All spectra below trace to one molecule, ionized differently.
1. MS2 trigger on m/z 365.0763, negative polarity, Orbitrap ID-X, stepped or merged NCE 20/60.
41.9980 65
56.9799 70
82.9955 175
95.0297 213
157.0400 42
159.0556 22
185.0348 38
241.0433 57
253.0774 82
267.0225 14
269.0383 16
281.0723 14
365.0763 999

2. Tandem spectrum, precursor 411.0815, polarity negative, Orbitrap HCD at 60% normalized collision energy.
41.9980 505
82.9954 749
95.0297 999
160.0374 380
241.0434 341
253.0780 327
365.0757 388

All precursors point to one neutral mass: 366.0836 from 365.0763 as [M-H]-; 366.0833 from 411.0815 as [M+HCOO]-.
{"formula": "C20H15FN2O2S", "fragments": "from the [M-H]- precursor, 241.0433 C13H9N2OS-, 157.0400 C9H5N2O-, 95.0297 C6H4F-, 82.9955 C4H3S-, 41.9980 CNO-", "smiles": "C1CN(C(=O)c2cccs2)c2cc(NC(=O)c3ccc(F)cc3)ccc21"}
